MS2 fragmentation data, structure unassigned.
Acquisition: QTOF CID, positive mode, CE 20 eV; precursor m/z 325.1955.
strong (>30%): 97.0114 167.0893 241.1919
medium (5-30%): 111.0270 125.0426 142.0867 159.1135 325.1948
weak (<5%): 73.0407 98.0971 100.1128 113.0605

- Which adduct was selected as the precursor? [M+H]+
- Give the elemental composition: C17H28N2O2S
- Identity: N-[2-ethyl-1-(thiophen-2-yl)butyl]-3-(2-hydroxypropan-2-yl)azetidine-1-carboxamide
- Report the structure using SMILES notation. CCC(CC)C(NC(=O)N1CC(C(C)(C)O)C1)c1cccs1
